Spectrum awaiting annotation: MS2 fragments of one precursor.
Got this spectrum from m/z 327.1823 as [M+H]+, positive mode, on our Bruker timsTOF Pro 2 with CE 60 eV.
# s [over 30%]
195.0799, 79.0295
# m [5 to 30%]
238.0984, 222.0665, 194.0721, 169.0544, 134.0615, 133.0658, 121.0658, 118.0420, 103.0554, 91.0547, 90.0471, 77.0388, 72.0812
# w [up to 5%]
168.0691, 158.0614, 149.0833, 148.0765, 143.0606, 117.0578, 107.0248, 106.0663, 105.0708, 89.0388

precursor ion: C18H23N4O2+
fragments: 222.0665 C13H8N3O+; 118.0420 C6H4N3+; 79.0295 C4H3N2+
formula: C18H22N4O2
smiles: COc1cccc(C(CNC(=O)c2cnccn2)N2CCCC2)c1
